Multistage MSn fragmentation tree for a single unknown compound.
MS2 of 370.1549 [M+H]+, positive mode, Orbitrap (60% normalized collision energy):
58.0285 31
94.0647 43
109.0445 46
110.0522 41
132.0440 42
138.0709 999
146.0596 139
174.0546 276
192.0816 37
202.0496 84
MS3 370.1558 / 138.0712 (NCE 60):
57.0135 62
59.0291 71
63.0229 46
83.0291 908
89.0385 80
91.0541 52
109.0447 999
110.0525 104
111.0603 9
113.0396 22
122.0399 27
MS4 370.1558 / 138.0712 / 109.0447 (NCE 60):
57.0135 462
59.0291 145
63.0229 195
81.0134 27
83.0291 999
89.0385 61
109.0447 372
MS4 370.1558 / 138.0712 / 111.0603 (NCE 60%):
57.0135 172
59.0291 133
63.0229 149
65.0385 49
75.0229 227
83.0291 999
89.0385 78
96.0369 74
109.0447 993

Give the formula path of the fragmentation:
C20H21FN3O3+, minus C12H12N2O3 gives C8H9FN+, minus CH3N gives C7H6F+
C20H21FN3O3+, minus C12H12N2O3 gives C8H9FN+, minus CHN gives C7H8F+
Chemical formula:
C20H20FN3O3
Write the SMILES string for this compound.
CNC(=O)c1cccc(NC(=O)C2CC(=O)N(c3ccc(F)c(C)c3)C2)c1
